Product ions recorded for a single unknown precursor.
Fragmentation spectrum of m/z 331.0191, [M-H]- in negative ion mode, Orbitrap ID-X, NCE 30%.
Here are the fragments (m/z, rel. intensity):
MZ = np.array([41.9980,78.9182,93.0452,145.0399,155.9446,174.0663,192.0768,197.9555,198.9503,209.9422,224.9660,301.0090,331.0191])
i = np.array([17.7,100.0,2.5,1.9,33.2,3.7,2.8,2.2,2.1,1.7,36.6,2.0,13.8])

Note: [M-H]- assumed; M = 331.0191 + 1.0073 = 332.0264 Da.
Elemental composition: C14H13BrN4O, -2.7 ppm, RDBE 10.
What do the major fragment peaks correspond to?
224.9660 C8H6BrN2O-, loss of C6H6N2
174.0663 C9H8N3O-, loss of C5H4BrN
155.9446 C5H3BrN-, loss of C9H9N3O
78.9182 Br-, loss of C14H12N4O; bromide
41.9980 CNO-, loss of C13H12BrN3; cyanate
Possible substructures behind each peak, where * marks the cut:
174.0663 *C(=O)NC1CN(c2ccccn2)C1
155.9446 *c1cncc(Br)c1
Output: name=5-bromo-N-[1-(pyridin-2-yl)azetidin-3-yl]pyridine-3-carboxamide; formula=C14H13BrN4O; smiles=O=C(NC1CN(c2ccccn2)C1)c1cncc(Br)c1
